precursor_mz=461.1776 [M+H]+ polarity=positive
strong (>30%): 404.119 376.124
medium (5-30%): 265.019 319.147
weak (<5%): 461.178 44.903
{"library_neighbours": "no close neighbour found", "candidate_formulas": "C23H29ClN4O2S (+0.8 ppm), C26H22F2N4O2 (-1.6 ppm), C11H29ClF3N8O4P (+2.9 ppm); 131 CHNOPSFCl formulas within 5 ppm", "formula": "C23H29ClN4O2S", "fragments": "404.119 C20H23ClN3O2S+; 376.124 C19H23ClN3OS+; 319.147 C17H23N2O2S+; 265.019 C12H10ClN2OS+", "smiles": "Cc1ncc(Cl)cc1NCc1ccc(C(=O)NC(CC2CCCC2)C(=O)NC2CC2)s1", "instrument": "Orbitrap ID-X", "collision_energy": "NCE 20%"}
